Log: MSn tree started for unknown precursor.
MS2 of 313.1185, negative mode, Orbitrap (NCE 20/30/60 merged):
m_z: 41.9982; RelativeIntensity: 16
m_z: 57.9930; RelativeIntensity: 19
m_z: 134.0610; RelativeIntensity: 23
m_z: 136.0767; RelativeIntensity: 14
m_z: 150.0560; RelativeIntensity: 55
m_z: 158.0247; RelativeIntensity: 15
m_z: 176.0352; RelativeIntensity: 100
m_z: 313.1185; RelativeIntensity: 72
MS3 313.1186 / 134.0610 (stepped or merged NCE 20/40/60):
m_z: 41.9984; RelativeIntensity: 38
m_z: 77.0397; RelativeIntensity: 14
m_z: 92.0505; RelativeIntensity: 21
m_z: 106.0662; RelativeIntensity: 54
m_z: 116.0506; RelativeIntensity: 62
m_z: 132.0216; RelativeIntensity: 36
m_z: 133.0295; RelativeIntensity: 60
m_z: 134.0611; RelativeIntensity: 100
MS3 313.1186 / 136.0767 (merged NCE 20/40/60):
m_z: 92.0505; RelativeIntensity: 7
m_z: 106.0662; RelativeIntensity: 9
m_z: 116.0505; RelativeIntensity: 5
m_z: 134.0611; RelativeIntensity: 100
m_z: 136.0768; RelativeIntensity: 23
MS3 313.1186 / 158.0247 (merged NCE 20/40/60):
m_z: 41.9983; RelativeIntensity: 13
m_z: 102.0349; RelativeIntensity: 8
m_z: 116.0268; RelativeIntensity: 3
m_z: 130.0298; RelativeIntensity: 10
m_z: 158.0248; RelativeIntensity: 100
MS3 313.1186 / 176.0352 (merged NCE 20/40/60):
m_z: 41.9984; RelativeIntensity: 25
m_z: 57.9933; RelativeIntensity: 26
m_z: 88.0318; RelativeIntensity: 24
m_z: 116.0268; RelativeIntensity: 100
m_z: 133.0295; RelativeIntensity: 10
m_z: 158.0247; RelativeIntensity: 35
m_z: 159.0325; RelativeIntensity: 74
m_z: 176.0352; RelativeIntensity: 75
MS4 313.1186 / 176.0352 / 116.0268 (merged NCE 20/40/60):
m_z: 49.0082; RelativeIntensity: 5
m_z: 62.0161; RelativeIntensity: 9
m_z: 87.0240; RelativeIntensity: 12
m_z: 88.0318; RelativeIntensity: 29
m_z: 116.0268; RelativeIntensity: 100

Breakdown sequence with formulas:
C17H17N2O4-, minus C9H9NO3 gives C8H8NO-
C17H17N2O4-, minus C9H7NO3 gives C8H10NO-
C17H17N2O4-, minus C8H13NO2 gives C9H4NO2-
C17H17N2O4-, minus C8H11NO gives C9H6NO3-, minus CH2NO2 gives C8H4O-
Adduct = [M-H]-
Formula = C17H18N2O4
Class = Benzenoids > Benzene and substituted derivatives > Phenylacetamides
Name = HPOB
Smiles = O=C(NO)c1ccc(CC(=O)N(CCO)c2ccccc2)cc1
